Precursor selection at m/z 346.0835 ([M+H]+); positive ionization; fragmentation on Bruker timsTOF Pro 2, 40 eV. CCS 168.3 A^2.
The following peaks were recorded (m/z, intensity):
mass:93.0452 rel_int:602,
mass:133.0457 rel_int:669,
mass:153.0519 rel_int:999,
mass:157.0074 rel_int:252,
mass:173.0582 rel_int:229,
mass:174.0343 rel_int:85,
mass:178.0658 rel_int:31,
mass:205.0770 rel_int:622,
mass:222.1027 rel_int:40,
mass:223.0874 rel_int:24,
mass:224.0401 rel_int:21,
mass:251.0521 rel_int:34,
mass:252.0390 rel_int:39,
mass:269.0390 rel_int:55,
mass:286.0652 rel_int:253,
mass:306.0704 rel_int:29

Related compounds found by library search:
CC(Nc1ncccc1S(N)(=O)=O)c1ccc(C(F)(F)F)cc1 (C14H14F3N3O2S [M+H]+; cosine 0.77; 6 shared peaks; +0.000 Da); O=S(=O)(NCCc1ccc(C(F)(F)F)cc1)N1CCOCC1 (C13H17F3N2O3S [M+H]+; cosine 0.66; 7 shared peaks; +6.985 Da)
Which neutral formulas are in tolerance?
C14H14F3N3O2S (+1.0 ppm), C16H18ClF2NOS (-1.0 ppm), C11H16ClN7O2S (-3.6 ppm), C9H12F5N7S (-9.5 ppm); 95 CHNOPSFCl formulas within 10 ppm
Proposed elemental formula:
C14H14F3N3O2S
What's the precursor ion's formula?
C14H15F3N3O2S+
Annotate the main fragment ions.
286.0652 C14H12N3O2S+; 157.0074 C5H5N2O2S+; 93.0452 C5H5N2+
Structure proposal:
c1cnc(NC(C)c2ccccc2C(F)(F)F)c(S(N)(=O)=O)c1
Known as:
2-({1-[2-(trifluoromethyl)phenyl]ethyl}amino)pyridine-3-sulfonamide
